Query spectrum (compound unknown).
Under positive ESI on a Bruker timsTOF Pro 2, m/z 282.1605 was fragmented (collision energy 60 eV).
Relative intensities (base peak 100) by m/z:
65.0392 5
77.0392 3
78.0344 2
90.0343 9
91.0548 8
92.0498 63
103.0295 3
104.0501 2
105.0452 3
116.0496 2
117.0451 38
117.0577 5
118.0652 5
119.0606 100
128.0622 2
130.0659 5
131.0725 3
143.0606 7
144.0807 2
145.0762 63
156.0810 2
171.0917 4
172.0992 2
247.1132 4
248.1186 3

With [M+H]+ as the ion type, we get M = 282.1605 - 1.0073 = 281.1532.
Elemental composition C17H19N3O (+1.5 ppm, RDBE 10), picked from 15 formulas within 10 ppm.
Interpretation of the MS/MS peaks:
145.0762 C9H9N2+, loss of C8H11NO
119.0606 C7H7N2+, loss of C10H13NO
117.0451 C7H5N2+, loss of C10H15NO
92.0498 C6H6N+, loss of C11H14N2O
90.0343 C6H4N+, loss of C11H16N2O
Fragment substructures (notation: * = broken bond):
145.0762 *Cc1cn2c(C)cccc2n1
119.0606 *c1cn2c(*)cccc2n1
117.0451 *c1cn2c(*)cccc2n1
It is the C17H19N3O compound drawn as Cc1ccc(CO)cc1NCc1cn2c(C)cccc2n1.
